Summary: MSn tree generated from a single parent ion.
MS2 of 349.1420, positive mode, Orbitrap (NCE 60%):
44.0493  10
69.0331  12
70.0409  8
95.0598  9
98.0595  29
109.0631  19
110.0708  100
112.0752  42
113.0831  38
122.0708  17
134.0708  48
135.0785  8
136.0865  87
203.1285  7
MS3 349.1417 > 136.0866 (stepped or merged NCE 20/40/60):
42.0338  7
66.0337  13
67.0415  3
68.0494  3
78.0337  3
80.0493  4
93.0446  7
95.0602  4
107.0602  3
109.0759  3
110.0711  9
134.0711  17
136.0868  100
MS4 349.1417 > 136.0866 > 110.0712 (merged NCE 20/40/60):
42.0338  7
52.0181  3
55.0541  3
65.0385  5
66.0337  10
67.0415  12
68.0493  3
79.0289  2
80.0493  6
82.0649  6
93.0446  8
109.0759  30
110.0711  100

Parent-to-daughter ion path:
C17H22ClN4O2+ -(C10H12ClNO2)-> C7H10N3+ -(C2H2)-> C5H8N3+
{"adduct": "[M+H]+", "formula": "C17H21ClN4O2", "smiles": "Cc1ccc(NCCNC(=O)C(C)(C)Oc2ccc(Cl)cc2)nn1"}
